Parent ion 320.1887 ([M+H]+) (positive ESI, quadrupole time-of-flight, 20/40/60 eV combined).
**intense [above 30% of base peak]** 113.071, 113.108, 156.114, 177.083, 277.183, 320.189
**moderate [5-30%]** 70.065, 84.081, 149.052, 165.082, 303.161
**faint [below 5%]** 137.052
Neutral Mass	319.1808
Precursor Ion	C16H23FN5O+
Fragments	277.183 C15H22FN4+, 177.083 C10H10FN2+, 165.082 C9H10FN2+, 156.114 C7H14N3O+, 149.052 C8H6FN2+, 113.108 C6H13N2+, 113.071 C5H9N2O+, 70.065 C4H8N+
Neutral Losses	CHNO (isocyanic acid) to 277.183
Formula	C16H22FN5O
Rdbe	8
Groups	tertiary amine, urea, benzene ring, imidazole, aryl fluoride
Smiles	CCn1c(CN2CCCN(C(N)=O)CC2)nc2cc(F)ccc21
Name	4-[(1-ethyl-5-fluoro-1H-1,3-benzodiazol-2-yl)methyl]-1,4-diazepane-1-carboxamide
